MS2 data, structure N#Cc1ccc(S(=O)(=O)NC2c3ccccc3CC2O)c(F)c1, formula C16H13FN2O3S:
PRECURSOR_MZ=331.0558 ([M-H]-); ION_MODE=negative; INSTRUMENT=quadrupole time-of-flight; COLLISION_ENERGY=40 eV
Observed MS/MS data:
+++ (over 30%) | 118.030,120.026 [C7H3FN-]
++ (5 to 30%) | 89.027,100.019 [C7H2N-],131.038 [C8H5NO-],132.032,133.017,135.037,136.021,181.993
+ (up to 5%) | 102.034 [C7H4N-],105.023,116.050 [C8H6N-],144.045
Ion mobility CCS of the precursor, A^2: 170.3
